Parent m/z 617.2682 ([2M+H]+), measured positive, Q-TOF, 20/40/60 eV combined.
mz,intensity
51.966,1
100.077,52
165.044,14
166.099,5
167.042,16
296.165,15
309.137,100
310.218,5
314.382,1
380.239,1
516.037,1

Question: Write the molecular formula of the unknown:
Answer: C16H21ClN2O2
Question: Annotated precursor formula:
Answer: C32H43Cl2N4O4+
Question: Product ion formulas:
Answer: 309.137 C16H22ClN2O2+, 100.077 C5H10NO+
Question: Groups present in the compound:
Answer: amide, methoxy, secondary amine, benzene ring, pyrrolidine, aryl chloride
Question: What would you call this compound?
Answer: (2R,4R)-N-[(1S)-7-chloro-1,2,3,4-tetrahydronaphthalen-1-yl]-4-methoxypyrrolidine-2-carboxamide
Question: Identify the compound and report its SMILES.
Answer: COC1CNC(C(=O)NC2CCCc3ccc(Cl)cc32)C1
